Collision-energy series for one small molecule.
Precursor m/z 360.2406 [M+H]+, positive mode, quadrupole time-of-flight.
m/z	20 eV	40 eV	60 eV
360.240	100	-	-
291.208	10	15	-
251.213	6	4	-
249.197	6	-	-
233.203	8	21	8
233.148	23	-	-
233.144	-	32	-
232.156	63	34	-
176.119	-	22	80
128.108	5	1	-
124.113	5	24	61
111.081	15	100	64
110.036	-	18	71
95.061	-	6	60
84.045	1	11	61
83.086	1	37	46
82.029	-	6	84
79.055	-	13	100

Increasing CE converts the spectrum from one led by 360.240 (C19H30N5O2+) to one led by 79.055 (C6H7+).
Formula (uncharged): C19H29N5O2. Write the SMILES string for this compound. CC(C)C1(C(=O)NCC2CC3(CCC3)CN2C(=O)c2cn(C)nn2)CC1.
